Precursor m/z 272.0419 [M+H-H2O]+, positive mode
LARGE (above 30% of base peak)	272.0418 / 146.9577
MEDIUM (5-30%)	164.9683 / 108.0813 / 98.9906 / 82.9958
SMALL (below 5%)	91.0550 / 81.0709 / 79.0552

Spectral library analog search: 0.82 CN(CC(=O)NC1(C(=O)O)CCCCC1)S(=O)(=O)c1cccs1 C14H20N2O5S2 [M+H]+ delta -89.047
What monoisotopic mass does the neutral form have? 289.0442
Formulas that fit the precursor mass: C7H3F4N9 (+1.5 ppm), C11H15NO4S2 (+3.2 ppm), C7H14F2N3O3PS (-3.3 ppm), C8H11ClF3N3O3 (+3.8 ppm); 44 CHNOPSFCl formulas within 10 ppm
What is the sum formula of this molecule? C11H15NO4S2
Substructures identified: carboxylic acid; sulfonamide; thiophene
Inferred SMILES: O=C(O)CC1CCC(NS(=O)(=O)c2cccs2)C1
MS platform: Bruker timsTOF Pro 2
Energy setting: stepped 20/40/60 eV
CCS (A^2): 157.1
